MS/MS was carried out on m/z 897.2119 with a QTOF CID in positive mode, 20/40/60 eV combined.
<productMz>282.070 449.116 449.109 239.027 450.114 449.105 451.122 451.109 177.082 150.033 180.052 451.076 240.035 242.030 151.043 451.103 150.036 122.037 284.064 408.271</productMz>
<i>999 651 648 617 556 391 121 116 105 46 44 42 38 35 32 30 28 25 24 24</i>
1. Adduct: [2M+H]+
2. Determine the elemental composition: C20H21FN4O3S2
3. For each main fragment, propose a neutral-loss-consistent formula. 177.082 C10H10FN2+
4. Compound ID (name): 2-[N-methyl-1-(4-fluorophenyl)-5-methyl-1H-pyrazole-4-sulfonamido]-N-[2-(methylsulfanyl)phenyl]acetamide
5. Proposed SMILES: CSc1ccccc1NC(=O)CN(C)S(=O)(=O)c1cnn(-c2ccc(F)cc2)c1C
